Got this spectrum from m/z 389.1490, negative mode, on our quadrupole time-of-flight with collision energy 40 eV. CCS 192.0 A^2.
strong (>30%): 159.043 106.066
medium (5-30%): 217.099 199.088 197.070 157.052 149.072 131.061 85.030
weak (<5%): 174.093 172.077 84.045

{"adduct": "[M-H]-", "precursor_ion": "C21H20F3N2O2-", "fragments": "159.043 C8H6F3-; 131.061 C8H7N2-; 106.066 C7H8N-", "formula": "C21H21F3N2O2", "smiles": "CN(C(=O)C1CC1)c1ccccc1C(=O)NCCc1ccc(C(F)(F)F)cc1"}
